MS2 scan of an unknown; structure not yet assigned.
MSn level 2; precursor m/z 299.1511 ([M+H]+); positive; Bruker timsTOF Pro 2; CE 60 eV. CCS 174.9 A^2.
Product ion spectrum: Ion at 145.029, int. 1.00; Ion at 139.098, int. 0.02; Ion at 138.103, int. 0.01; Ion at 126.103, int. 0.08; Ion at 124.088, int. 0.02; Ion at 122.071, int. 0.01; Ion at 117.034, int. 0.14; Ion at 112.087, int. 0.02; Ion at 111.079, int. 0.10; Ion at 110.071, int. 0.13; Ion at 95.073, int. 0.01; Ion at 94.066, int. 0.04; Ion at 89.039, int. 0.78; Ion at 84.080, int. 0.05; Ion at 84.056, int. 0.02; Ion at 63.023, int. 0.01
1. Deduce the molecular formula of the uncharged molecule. C16H18N4O2
2. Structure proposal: CC(C)c1nnc(CNC(=O)c2coc3ccccc23)n1C
